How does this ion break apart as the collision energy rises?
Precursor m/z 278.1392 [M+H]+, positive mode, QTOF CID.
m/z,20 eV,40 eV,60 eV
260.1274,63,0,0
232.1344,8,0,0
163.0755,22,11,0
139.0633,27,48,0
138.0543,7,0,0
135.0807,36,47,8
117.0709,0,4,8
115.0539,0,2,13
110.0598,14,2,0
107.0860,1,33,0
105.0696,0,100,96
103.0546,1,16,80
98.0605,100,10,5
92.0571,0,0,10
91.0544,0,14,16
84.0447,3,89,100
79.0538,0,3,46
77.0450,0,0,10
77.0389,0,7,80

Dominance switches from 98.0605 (C5H8NO+) to 84.0447 (C4H6NO+) across the collision energy range.
Question: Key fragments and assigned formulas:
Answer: 260.1274 C15H18NO3+, 163.0755 C10H11O2+, 139.0633 C7H9NO2+, 135.0807 C9H11O+, 115.0539 C9H7+, 110.0598 C6H8NO+, 107.0860 C8H11+, 105.0696 C8H9+
Question: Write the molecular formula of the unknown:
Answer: C15H19NO4
Question: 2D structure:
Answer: Cc1ccc(C)c(OCC(=O)NC2CC(C(=O)O)C2)c1
